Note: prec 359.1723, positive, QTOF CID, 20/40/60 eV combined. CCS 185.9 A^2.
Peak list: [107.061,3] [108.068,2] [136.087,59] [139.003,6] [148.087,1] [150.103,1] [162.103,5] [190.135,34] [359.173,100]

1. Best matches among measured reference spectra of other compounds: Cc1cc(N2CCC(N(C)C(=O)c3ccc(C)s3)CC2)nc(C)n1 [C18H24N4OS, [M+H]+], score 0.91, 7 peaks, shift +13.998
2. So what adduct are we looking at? [M+H]+
3. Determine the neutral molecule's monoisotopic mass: 358.1641
4. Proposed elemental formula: C18H22N4O4
5. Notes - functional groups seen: carboxylic acid; amide; piperidine; furan; pyrimidine
6. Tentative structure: Cc1cc(N2CCC(N(C)C(=O)c3ccc(C(=O)O)o3)CC2)nc(C)n1
